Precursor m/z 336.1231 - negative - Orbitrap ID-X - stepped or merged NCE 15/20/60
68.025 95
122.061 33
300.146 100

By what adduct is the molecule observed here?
[M+Cl]-
Neutral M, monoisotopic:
301.1539
Elemental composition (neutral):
C15H19N5O2
Total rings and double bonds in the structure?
9
Structural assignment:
COc1cccc(NC(=O)N2CCCC2Cn2cncn2)c1
